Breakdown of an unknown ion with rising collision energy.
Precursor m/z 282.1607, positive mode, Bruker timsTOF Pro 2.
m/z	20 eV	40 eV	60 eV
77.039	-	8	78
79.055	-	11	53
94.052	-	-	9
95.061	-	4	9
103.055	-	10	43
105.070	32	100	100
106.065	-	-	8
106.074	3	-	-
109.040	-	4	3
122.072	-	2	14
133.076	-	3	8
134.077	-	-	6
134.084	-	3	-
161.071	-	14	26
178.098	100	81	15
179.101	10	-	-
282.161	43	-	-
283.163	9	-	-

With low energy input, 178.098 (C9H12N3O+) is the prominent product ion; with high energy input, 105.070 (C8H9+) is.
1. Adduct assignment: [M+H]+
2. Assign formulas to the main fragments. 178.098 C9H12N3O+; 161.071 C9H9N2O+; 122.072 C6H8N3+; 105.070 C8H9+; 103.055 C8H7+; 79.055 C6H7+; 77.039 C6H5+
3. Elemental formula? C17H19N3O
4. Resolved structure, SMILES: CC(Nc1ccc(N2CCCC2=O)cn1)c1ccccc1
